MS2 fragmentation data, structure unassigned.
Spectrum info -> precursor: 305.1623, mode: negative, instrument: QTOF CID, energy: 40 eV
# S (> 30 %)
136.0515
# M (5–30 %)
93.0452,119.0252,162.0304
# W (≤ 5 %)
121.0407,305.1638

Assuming [M-H]-, subtracting the adduct gives 305.1623 + 1.0073 = 306.1696 Da for the neutral.
My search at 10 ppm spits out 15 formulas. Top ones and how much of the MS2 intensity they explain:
C15H22N4O3 +1.3 ppm, 100%
C9H23N8O2P +4.6 ppm, 77%
C13H19FN8 -6.8 ppm, 90%
C15H22F4N2 -7.6 ppm, 89%
C13H21F3N4O +9.2 ppm, 87%
m/z 162.0304 is explained by C15H22N4O3 as C7H4N3O2-; no subformula of C13H19FN8 matches it.
The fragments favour C15H22N4O3 (+1.3 ppm; RDBE 7).
Fragment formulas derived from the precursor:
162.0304 C7H4N3O2-, loss of C8H17NO
136.0515 C6H6N3O-, loss of C9H15NO2
119.0252 C6H3N2O-, loss of C9H18N2O2
93.0452 C5H5N2-, loss of C10H16N2O3
Final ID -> CC(C)CC1COCCN1C(=O)Nc1ccc(C(N)=O)nc1 | C15H22N4O3
Stereochemistry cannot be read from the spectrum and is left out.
